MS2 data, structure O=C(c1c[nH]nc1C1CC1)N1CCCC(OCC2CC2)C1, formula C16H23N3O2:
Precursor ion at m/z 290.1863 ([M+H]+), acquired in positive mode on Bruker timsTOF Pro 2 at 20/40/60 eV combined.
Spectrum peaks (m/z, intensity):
strong (>30%): 80.0501 [C5H6N+] 84.0814 [C5H10N+] 107.0608 [C6H7N2+] 135.0557 [C7H7N2O+] 156.1388 [C9H18NO+] 236.1397 [C12H18N3O2+] 290.1869 [C16H24N3O2+]
medium (5-30%): 102.0919 [C5H12NO+] 189.1020 [C11H13N2O+] 218.1291 [C12H16N3O+]
weak (<5%): 108.0447 [C6H6NO+] 114.0919 [C6H12NO+]
